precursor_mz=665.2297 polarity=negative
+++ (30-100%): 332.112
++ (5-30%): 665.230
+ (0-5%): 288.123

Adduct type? [2M-H]-
What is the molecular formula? C15H18F3NO4
Formula, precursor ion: C30H35F6N2O8-
Instrument: Bruker timsTOF Pro 2
Energy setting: 20 eV
CCS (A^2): 250.5
